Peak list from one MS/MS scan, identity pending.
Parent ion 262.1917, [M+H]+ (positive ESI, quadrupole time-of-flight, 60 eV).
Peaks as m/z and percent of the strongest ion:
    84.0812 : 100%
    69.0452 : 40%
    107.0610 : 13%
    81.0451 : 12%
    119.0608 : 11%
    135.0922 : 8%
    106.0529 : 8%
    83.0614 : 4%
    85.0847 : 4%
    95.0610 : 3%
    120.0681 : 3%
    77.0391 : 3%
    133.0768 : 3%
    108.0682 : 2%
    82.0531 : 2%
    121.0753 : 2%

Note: [M+H]+ assumed; M = 262.1917 - 1.0073 = 261.1844 Da.
Candidate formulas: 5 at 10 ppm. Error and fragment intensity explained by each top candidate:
C15H23N3O +1.2 ppm, 98%
C12H24FN3O2 -3.2 ppm, 67%
C13H28NO2P -5.1 ppm, 47%
C8H20FN9 +7.1 ppm, 80%
Most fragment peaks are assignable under C15H23N3O, so it is kept (+1.2 ppm, RDBE 6).
Interpretation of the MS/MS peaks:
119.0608 C7H7N2+, loss of C8H17NO
107.0610 C6H7N2+, loss of C9H17NO
84.0812 C5H10N+, loss of C10H14N2O; tetrahydropyridinium (piperidine type)
81.0451 C4H5N2+, loss of C11H19NO
69.0452 C3H5N2+, loss of C12H19NO
Matched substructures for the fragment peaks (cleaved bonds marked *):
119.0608 *CCCC(*)c1ncc[nH]1
107.0610 *CCC(*)c1ncc[nH]1
84.0812 *C1CCCCN1*
81.0451 *C(*)c1ncc[nH]1
The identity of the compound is O=C(CCC1CCC1)N1CCCCC1c1ncc[nH]1, formula C15H23N3O.
